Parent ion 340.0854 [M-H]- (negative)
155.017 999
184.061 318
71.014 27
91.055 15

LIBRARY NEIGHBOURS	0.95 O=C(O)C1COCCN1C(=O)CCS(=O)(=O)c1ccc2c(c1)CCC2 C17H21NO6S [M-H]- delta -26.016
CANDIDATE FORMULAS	C15H19NO6S (-1.9 ppm), C16H20FNO2S2 (+2.1 ppm), C11H21ClF4NO2P (-2.3 ppm); 77 CHNOPSFCl formulas within 10 ppm
FORMULA	C15H19NO6S
FRAGMENTS	184.061 C8H10NO4-, 155.017 C7H7O2S-
SMILES	Cc1ccc(S(=O)(=O)CCC(=O)N2CCOCC2C(=O)O)cc1
NAME	4-[3-(4-methylbenzenesulfonyl)propanoyl]morpholine-3-carboxylic acid
INSTRUMENT	Bruker timsTOF Pro 2
COLLISION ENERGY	20 eV
CCS	171.3
